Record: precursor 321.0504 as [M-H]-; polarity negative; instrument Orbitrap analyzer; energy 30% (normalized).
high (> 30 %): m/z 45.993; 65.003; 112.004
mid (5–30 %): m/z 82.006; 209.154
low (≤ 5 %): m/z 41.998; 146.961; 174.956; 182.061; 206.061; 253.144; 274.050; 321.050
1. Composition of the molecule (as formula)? C17H10N2O5
2. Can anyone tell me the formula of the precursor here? C17H9N2O5-
3. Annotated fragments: 112.004 C4H2NO3-, 65.003 C4HO-, 45.993 NO2-
4. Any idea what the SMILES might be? O=C(Nc1ccc2c(c1)oc1ccccc12)c1ccc([N+](=O)[O-])o1
